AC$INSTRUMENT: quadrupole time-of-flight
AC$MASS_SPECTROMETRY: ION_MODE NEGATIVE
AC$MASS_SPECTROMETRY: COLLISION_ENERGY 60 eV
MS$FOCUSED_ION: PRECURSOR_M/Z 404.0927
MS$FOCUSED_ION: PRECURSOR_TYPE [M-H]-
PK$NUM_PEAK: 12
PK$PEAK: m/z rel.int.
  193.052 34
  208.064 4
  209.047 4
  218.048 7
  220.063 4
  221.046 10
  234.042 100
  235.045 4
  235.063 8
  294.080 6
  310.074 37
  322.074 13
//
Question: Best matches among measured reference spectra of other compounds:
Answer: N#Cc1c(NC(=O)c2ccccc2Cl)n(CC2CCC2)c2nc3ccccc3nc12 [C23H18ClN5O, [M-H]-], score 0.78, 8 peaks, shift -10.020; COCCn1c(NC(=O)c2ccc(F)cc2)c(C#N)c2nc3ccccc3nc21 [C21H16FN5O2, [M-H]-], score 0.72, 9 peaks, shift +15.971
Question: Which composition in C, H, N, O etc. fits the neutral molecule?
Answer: C21H16ClN5O2
Question: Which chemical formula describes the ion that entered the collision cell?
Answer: C21H15ClN5O2-
Question: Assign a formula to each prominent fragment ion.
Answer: 322.074 C19H8N5O-, 310.074 C18H8N5O-, 235.063 C13H7N4O-, 234.042 C12H4N5O-, 221.046 C12H5N4O-, 220.063 C12H6N5-, 218.048 C12H4N5-, 193.052 C11H5N4-
Question: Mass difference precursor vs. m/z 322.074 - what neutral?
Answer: C2H7ClO
Question: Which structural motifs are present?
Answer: amide; methoxy; nitrile; benzene ring; aryl chloride
Question: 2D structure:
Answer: COCCn1c(NC(=O)c2ccccc2Cl)c(C#N)c2nc3ccccc3nc21
